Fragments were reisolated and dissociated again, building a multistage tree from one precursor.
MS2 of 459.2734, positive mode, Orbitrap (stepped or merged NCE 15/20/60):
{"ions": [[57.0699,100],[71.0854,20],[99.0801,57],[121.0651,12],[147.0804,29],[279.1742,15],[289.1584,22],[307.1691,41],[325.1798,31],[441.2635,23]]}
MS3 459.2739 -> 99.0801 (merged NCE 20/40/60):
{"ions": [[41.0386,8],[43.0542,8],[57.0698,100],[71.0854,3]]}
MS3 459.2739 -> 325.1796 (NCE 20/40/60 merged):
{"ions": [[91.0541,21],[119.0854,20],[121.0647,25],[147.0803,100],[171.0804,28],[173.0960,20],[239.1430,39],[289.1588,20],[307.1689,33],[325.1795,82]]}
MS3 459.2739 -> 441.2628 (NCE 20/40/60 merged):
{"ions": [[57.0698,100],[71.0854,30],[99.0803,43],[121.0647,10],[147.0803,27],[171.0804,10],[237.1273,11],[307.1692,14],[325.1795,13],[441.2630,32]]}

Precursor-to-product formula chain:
C27H39O6+ -(C21H28O5)-> C6H11O+
C27H39O6+ -(C6H14O3)-> C21H25O3+
C27H39O6+ -(H2O)-> C27H37O5+
Ionized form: [M+H]+. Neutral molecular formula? C27H38O6. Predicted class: Pregnane steroids. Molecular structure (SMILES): CC(C)(C)CC(=O)OCC(=O)C1(O)CCC2C3CCC4=CC(=O)C=CC4(C)C3C(O)CC21C. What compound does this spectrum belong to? prednisolone tebutate.
